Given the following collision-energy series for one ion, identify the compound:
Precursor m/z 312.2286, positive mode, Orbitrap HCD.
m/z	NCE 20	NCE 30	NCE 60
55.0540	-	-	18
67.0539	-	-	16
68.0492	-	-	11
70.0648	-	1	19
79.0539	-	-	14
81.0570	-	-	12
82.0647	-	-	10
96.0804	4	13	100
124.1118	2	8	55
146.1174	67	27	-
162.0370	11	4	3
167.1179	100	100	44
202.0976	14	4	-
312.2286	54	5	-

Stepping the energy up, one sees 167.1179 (C9H15N2O+) lose its lead to 96.0804 (C6H10N+).
Adduct: [M+H]+
Fragments: 167.1179 C9H15N2O+, 146.1174 C7H16NO2+, 124.1118 C8H14N+, 96.0804 C6H10N+, 82.0647 C5H8N+, 81.0570 C5H7N+, 79.0539 C6H7+, 70.0648 C4H8N+
Formula: C16H29N3O3
Smiles: COCC1(O)CCN(C(=O)NC2CCN(C3CC3)CC2)CC1
